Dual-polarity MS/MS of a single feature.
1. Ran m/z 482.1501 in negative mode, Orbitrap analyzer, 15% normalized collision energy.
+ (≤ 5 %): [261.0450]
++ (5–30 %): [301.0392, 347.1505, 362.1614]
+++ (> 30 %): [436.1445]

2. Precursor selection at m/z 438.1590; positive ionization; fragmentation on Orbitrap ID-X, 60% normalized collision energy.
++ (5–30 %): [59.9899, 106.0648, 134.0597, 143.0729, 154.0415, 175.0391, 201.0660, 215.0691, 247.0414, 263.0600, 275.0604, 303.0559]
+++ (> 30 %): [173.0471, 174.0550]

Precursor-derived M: 437.1519 from 482.1501 as [M+HCOO]-, 437.1517 from 438.1590 as [M+H]+.
What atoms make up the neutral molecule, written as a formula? C22H23N5O3S
Main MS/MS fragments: from the [M+H]+ precursor, 263.0600 C11H11N4O2S+; 143.0729 C10H9N+; 134.0597 C8H8NO+; 106.0648 C7H8N+; 59.9899 CH2NS+
Deduced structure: COc1cccc2cc(-c3nnc(SCC(=O)Nc4ccccc4C(C)C)n3N)oc12
